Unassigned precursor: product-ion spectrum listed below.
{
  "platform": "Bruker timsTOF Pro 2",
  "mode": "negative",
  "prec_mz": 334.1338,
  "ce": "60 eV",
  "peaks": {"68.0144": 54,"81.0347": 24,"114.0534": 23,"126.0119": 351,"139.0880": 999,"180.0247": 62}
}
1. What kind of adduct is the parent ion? [M-H]-
2. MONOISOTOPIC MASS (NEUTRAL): 335.1401
3. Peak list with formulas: 139.0880 C7H11N2O-, 126.0119 C6H5ClN-, 68.0144 C3H2NO-
4. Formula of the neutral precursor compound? C17H22ClN3O2
5. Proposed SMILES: O=C(Nc1cccc(Cl)c1)C1CCCN(C(=O)N2CCCC2)C1
